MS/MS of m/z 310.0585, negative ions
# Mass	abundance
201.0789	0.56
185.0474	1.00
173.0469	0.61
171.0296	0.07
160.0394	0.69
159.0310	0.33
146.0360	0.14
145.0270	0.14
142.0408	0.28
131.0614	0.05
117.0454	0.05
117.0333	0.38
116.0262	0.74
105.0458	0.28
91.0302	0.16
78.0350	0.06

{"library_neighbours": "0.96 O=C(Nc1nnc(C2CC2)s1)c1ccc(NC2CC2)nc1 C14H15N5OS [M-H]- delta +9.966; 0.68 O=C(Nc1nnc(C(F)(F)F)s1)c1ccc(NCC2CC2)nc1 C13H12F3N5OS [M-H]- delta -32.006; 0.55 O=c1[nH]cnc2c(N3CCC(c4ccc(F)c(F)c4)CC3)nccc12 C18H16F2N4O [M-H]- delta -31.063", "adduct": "[M-H]-", "candidate_formulas": "C11H18FNO4S2 (-1.1 ppm), C12H11F2N5OS (+1.7 ppm), C15H5N9 (-3.3 ppm), C13H20Cl2FNS (-6.4 ppm), C6H16ClF2N5O3S (+8.8 ppm); 56 CHNOPSFCl formulas within 10 ppm", "formula": "C12H11F2N5OS", "precursor_ion": "C12H10F2N5OS-", "smiles": "O=C(Nc1nnc(C(F)F)s1)c1ccc(NC2CC2)nc1", "instrument": "Bruker timsTOF Pro 2", "collision_energy": "60 eV", "ccs": "171.2"}
